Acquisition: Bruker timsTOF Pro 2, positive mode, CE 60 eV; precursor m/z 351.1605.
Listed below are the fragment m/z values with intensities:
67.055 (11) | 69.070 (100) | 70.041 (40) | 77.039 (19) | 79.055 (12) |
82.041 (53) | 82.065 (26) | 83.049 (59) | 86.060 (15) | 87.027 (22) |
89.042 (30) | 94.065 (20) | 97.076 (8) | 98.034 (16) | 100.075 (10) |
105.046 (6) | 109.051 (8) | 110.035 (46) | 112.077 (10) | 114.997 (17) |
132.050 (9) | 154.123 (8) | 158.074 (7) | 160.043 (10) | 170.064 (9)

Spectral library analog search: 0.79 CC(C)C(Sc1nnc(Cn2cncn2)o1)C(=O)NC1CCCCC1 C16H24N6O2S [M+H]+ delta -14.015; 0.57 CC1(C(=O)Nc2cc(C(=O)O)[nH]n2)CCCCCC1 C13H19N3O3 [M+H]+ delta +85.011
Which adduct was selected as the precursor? [M+H]+
Candidate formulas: C15H22N6O2S (+2.1 ppm), C14H24ClFN4O3 (+3.2 ppm), C13H24FN4O4P (+3.7 ppm), C8H22F3N8O2P (-6.6 ppm); 67 CHNOPSFCl formulas within 10 ppm
Neutral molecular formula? C15H22N6O2S
What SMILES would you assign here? CC(C)C(Sc1nnc(Cn2cncn2)o1)C(=O)NC1CCCC1
